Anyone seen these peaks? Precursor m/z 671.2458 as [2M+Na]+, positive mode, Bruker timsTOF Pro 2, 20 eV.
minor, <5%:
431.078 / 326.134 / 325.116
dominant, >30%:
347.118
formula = C16H18F2N2O3
rdbe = 8
